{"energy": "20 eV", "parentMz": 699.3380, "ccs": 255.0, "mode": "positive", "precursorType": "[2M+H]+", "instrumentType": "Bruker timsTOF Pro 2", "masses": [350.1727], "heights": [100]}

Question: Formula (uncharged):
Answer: C18H19N7O
Question: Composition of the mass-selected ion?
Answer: C36H39N14O2+
Question: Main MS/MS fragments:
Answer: 350.1727 C18H20N7O+
Question: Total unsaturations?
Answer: 13
